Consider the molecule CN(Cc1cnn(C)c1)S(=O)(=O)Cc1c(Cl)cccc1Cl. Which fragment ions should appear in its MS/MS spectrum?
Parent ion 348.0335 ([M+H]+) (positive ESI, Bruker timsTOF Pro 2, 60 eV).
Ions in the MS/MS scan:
tall: 124.0875 [C6H10N3+]. medium: 83.0610 [C4H7N2+]	95.0610 [C5H7N2+]	96.0684 [C5H8N2+]	97.0768 [C5H9N2+]	110.0720 [C5H8N3+]	158.9766 [C7H5Cl2+]. short: 68.0505	80.0500 [C5H6N+]	93.0454 [C5H5N2+]	122.9998 [C7H4Cl+].
